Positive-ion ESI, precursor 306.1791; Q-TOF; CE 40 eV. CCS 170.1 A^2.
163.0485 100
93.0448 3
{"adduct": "[M+H]+", "neutral_mass": "305.1715", "formula": "C14H22F3N3O", "fragments": "163.0485 C6H6F3N2+, 93.0448 C5H5N2+", "smiles": "CC1(C)CC(NCc2cnn(CC(F)(F)F)c2)C(C)(C)O1"}
